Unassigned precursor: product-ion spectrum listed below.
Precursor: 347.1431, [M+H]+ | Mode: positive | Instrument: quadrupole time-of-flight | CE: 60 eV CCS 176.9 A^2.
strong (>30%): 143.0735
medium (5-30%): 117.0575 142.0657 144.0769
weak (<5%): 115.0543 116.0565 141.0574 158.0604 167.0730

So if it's [M+H]+, the molecule itself is 347.1431 - 1.0073 = 346.1358 Da.
Mass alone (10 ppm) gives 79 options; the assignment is C18H22N2O3S, error +2.1 ppm, RDBE 9.
Observed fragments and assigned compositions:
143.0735 C10H9N+, loss of C8H14NO3S
142.0657 C10H8N+, loss of C8H15NO3S
Cleavage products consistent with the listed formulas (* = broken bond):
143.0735 *c1ccc(C)c2ncccc12
142.0657 *c1ccc(C)c2ncccc12
Hit: N-cyclopropyl-8-methyl-N-[(oxolan-3-yl)methyl]quinoline-5-sulfonamide, C18H22N2O3S, Cc1ccc(S(=O)(=O)N(CC2CCOC2)C2CC2)c2cccnc12
